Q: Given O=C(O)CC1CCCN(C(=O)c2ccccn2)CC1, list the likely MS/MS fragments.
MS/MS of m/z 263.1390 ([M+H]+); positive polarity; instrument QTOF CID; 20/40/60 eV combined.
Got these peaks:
strong (>30%): 78.0345 245.1293 263.1398
medium (5-30%): 106.0294 201.1028
weak (<5%): 96.0815
CCS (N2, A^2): 155.8
